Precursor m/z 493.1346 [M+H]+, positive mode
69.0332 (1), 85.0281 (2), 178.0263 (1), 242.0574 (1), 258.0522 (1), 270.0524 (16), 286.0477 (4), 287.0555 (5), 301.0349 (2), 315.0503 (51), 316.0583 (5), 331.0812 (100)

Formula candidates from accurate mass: C23H24O12 (+1.1 ppm), C15H22FN8O8P (-1.8 ppm), C15H28ClF2N6O4PS (-2.8 ppm); 235 CHNOPSFCl formulas within 5 ppm
Write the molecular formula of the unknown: C23H24O12
What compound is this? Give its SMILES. COc1cc(-c2cc(=O)c3c(OC4OC(CO)C(O)C(O)C4O)cc(O)cc3o2)cc(OC)c1O
Exam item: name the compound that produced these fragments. Tricin 5-glucoside
Instrument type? Orbitrap ID-X
Which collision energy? NCE 15/20/60 merged
